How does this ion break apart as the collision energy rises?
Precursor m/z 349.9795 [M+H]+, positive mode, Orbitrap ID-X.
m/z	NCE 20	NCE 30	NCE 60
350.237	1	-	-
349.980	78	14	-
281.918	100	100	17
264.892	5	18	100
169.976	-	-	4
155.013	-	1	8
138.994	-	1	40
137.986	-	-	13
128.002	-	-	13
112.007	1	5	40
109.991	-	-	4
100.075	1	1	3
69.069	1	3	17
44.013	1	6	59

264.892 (C7H3ClIO+) becomes the base peak at high energy, while 281.918 (C7H6ClINO+) holds that role at low energy.
Neutral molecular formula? C12H13ClINO. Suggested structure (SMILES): O=C(NC1CCCC1)c1cc(I)ccc1Cl.
